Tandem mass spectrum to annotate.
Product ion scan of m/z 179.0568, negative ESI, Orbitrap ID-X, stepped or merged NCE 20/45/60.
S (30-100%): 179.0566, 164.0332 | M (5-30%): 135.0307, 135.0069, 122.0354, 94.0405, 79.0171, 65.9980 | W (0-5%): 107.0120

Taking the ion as [M-H]-, the neutral mass is 179.0568 + 1.0073 = 180.0641 Da.
Entry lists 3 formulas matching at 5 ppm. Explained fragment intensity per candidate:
C7H16OS2 -1.0 ppm, 0%
C7H8N4O2 -3.6 ppm, 100%
C6H12O6 +3.8 ppm, 0%
Checked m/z 135.0069 again - fits C5HN3O2- under C7H8N4O2, nothing fits under C6H12O6.
Taking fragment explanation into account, C7H8N4O2 ranks highest (-3.6 ppm; RDBE 6).
The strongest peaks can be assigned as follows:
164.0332 C6H4N4O2-, loss of a methyl radical (CH3)
135.0307 C5H3N4O-, loss of C2H4O
135.0069 C5HN3O2-, loss of C2H6N
Predicted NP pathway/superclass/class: Alkaloids; Pseudoalkaloids; Purine alkaloids
It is theophylline, C7H8N4O2; SMILES string Cn1c(=O)n(C)c(=O)c2[nH]cnc21.
